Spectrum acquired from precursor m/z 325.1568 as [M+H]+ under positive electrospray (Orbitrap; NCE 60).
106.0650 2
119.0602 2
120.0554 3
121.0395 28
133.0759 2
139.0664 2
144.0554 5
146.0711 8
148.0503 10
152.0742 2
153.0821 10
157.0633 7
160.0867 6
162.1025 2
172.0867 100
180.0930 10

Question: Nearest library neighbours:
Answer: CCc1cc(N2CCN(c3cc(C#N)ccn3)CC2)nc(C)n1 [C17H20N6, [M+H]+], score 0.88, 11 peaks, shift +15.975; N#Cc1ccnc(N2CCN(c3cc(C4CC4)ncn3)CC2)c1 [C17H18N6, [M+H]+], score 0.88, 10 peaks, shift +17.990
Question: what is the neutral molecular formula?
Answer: C17H17FN6
Question: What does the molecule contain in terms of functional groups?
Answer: nitrile, pyridine, piperazine, pyrimidine, aryl fluoride
Question: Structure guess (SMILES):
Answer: c1nc(C2CC2)c(F)c(N2CCN(c3cccc(C#N)n3)CC2)n1
